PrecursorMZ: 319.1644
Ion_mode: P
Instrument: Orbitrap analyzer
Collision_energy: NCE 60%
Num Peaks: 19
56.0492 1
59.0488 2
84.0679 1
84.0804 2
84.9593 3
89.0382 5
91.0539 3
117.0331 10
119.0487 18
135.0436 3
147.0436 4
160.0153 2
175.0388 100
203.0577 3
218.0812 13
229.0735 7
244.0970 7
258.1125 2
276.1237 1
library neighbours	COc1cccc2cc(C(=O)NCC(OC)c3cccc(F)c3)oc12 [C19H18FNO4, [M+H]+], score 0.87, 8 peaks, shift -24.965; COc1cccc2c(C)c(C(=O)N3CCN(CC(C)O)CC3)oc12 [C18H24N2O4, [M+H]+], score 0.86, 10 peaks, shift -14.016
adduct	[M+H]+
formula	C17H22N2O4
precursor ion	C17H23N2O4+
fragments	244.0970 C14H14NO3+; 229.0735 C13H11NO3+; 218.0812 C12H12NO3+; 175.0388 C10H7O3+; 147.0436 C9H7O2+; 119.0487 C8H7O+; 117.0331 C8H5O+; 89.0382 C7H5+
smiles	COc1cccc2cc(C(=O)N3CCN(CC(C)O)CC3)oc12
